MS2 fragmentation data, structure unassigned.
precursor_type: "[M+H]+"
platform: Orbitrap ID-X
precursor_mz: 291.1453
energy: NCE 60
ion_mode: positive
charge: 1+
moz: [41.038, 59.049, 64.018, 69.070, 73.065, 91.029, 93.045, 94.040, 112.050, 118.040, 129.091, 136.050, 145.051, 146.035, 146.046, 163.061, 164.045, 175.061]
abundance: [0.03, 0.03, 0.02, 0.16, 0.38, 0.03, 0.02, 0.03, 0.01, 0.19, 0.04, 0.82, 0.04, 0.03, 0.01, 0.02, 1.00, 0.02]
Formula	C14H18N4O3
Smiles	COC(=O)C(C)(C)CCNC(=O)c1ccnc2nc[nH]c12
